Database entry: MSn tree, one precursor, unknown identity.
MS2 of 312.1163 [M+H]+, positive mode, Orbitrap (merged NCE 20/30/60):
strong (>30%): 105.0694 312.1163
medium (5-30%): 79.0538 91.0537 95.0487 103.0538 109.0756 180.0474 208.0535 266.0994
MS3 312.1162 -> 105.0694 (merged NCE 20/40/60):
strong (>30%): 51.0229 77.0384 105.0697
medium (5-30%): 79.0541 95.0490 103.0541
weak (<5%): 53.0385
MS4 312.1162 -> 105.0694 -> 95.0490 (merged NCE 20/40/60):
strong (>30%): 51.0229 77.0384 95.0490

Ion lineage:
C17H18N3OS+ -(C9H9N3OS)-> C8H9+
{"formula": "C17H17N3OS", "smiles": "c1(CCn2nnc3sc4c(c3c2=O)CCCC4)ccccc1", "name": "3-(2-phenylethyl)-5,6,7,8-tetrahydro[1]benzothieno[2,3-d][1,2,3]triazin-4(3H)-one"}
